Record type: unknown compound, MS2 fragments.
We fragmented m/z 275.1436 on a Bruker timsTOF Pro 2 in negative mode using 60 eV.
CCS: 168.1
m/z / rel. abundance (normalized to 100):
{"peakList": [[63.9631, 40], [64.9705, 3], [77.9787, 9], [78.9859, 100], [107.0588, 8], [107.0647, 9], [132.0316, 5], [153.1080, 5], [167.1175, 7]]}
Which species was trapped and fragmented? [M-H]-. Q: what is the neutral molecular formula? C12H24N2O3S. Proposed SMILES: CC1CCCNC1CNC(=O)CS(=O)(=O)C(C)C.
